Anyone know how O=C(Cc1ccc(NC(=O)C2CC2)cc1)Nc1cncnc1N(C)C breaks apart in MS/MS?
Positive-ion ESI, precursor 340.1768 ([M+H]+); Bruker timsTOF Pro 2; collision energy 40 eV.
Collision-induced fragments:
106.0657 93
124.0749 4
139.0984 100
165.0780 7
174.0920 7
184.0765 4
272.1513 6
340.1778 3
Collision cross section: 178.0
